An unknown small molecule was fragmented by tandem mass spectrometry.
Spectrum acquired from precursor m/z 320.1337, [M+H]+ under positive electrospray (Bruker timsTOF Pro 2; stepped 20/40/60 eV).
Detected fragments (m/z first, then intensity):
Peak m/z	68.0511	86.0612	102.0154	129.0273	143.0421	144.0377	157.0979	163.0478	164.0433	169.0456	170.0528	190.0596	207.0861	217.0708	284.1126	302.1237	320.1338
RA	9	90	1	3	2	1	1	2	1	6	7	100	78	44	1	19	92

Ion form [M+H]+; neutral M computed as 320.1337 - 1.0073 = 319.1264.
formula_candidates=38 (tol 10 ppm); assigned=C12H16F3N5O2; error=+2.6 ppm; rdbe=6
Main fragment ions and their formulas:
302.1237 C12H15F3N5O+, loss of water (H2O)
217.0708 C8H8F3N4+, loss of C4H9NO2
207.0861 C7H10F3N4+, loss of C5H7NO2
190.0596 C7H7F3N3+, loss of C5H10N2O2
170.0528 C7H6F2N3+, loss of C5H11FN2O2
86.0612 C4H8NO+, loss of C8H9F3N4O
68.0511 C4H6N+, loss of C8H11F3N4O2
Formula C12H16F3N5O2 - structure OC1CNC(C(=O)NCCNc2nccc(C(F)(F)F)n2)C1.
FYI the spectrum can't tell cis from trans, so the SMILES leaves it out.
